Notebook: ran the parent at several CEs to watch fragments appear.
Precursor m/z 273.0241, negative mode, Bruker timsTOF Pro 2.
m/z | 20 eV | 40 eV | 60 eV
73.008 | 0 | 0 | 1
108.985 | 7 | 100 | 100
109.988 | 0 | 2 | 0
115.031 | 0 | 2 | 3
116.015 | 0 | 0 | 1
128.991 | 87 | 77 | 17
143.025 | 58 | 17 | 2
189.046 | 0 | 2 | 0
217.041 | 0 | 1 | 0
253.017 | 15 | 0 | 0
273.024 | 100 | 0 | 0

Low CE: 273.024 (C14H7ClFN2O-) most intense. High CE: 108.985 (C6H2Cl-) most intense.
Q: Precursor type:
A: [M-H]-
Q: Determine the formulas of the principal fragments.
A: 253.017 C14H6ClN2O-; 143.025 C8H3N2O-; 128.991 C6H3ClF-; 108.985 C6H2Cl-
Q: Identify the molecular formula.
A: C14H8ClFN2O
Q: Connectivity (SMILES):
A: N#Cc1cccc(NC(=O)c2ccc(Cl)cc2F)c1
